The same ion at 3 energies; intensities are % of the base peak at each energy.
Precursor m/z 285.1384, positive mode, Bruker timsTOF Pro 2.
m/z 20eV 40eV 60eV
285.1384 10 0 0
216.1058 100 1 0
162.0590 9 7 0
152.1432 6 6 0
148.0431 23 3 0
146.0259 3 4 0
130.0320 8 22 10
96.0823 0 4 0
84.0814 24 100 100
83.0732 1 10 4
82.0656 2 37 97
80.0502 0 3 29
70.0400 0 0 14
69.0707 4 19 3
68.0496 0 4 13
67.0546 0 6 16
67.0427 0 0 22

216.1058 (C10H18NO2S+) rules the low-energy spectrum, and 84.0814 (C5H10N+) rules the high-energy one.
{"adduct": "[M+H]+", "fragments": "216.1058 C10H18NO2S+; 148.0431 C5H10NO2S+; 130.0320 C5H8NOS+; 84.0814 C5H10N+; 82.0656 C5H8N+; 80.0502 C5H6N+; 70.0400 C2H4N3+; 69.0707 C5H9+", "formula": "C12H20N4O2S", "smiles": "O=S(=O)(CCC1CC1)N1CCCC(n2ccnn2)C1", "name": "1-(2-cyclopropylethanesulfonyl)-3-(1H-1,2,3-triazol-1-yl)piperidine"}
